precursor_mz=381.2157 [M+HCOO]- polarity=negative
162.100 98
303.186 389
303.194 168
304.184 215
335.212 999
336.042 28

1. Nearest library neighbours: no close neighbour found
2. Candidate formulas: C15H33N2O4P (-0.9 ppm), C17H28N4O3 (+4.0 ppm), C10H25FN10O2 (+8.6 ppm); 18 CHNOPSFCl formulas within 10 ppm
3. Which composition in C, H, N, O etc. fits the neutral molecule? C17H28N4O3
4. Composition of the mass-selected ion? C18H29N4O5-
5. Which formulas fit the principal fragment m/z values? 335.212 C17H27N4O3-, 303.186 C16H23N4O2-, 162.100 C6H14N2O3-
6. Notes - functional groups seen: alcohol; methoxy; urea; piperidine; pyrazole
7. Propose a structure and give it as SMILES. C1CCC1c1cnn(C)c1CNC(=O)N1CCCC(CO)(OC)C1
8. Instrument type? Bruker timsTOF Pro 2
9. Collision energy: 20 eV
10. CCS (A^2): 190.6
